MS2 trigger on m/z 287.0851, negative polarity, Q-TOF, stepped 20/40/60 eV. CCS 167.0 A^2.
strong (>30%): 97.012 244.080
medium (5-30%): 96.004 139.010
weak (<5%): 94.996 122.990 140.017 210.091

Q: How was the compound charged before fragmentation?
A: [M-H]-
Q: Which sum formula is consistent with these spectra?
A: C15H16N2O2S
Q: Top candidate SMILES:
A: CC(NC(=O)Cc1cccs1)(C(N)=O)c1ccccc1
